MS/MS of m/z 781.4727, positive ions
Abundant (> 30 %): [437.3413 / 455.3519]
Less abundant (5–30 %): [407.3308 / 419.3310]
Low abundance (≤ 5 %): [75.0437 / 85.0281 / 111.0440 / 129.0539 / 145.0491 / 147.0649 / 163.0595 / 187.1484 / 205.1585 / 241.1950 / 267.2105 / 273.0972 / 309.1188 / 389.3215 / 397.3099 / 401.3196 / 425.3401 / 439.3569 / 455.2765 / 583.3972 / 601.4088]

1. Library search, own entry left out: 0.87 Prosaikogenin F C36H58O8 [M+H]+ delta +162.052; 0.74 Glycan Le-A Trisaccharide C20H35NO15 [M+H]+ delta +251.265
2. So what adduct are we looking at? [M+H]+
3. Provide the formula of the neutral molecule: C42H68O13
4. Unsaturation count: 9
5. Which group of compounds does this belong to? Prenol lipids
6. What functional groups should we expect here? alcohol, glycoside
7. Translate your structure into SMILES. CC1OC(OC2CCC3(C)C(CCC4(C)C3C=CC3=C5CC(C)(C)CCC5(CO)C(O)CC34C)C2(C)CO)C(O)C(OC2OC(CO)C(O)C(O)C2O)C1O
8. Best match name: saikosaponin B
9. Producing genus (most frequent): Bupleurum
10. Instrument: Orbitrap ID-X
11. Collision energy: 15% (normalized)
